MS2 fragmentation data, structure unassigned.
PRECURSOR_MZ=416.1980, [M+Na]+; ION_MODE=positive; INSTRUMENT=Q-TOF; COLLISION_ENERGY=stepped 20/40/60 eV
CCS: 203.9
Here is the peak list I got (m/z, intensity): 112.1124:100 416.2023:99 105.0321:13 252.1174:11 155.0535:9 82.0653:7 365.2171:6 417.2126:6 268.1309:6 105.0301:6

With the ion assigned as [M+Na]+, the free molecule has mass 416.1980 - 22.9892 = 393.2088.
10 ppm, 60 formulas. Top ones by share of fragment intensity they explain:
C18H25F2N7O -0.2 ppm, 96%
C20H31N3O3S +0.4 ppm, 96%
C20H28FN3O4 +6.1 ppm, 96%
Coverage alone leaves C20H31N3O3S and C18H25F2N7O tied. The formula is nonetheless C20H31N3O3S (+0.4 ppm, RDBE 7).
Sub-formulas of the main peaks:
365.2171 C19H31N3O2S+, loss of CNaO
252.1174 C12H18N3OS+, loss of C8H13NaO2
112.1124 C7H14N+, loss of C13H17N2NaO3S
105.0321 C5H6NaO+, loss of C15H25N3O2S
82.0653 C5H8N+, loss of C15H23N2NaO3S
Interpreted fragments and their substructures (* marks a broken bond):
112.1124 *CC1CCN(C)CC1
The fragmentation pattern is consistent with O=S(=O)(C1CCCN(C(=O)c2ccccc2)C1)N(C)CC1CCN(C)CC1, formula C20H31N3O3S.
